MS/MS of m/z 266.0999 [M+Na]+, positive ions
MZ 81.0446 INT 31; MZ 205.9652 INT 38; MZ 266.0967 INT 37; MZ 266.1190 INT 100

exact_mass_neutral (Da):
243.1107
Candidate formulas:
C11H17NO5 (0.0 ppm), C9H19F2NO2S (+0.9 ppm), C6H18ClN5O3 (+3.5 ppm), C12H21NS2 (-3.5 ppm), C8H18FNO6 (-4.7 ppm); 6 CHNOPSFCl formulas within 5 ppm
Give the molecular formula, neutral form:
C11H17NO5
MS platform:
Orbitrap ID-X
Energy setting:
20% (normalized)
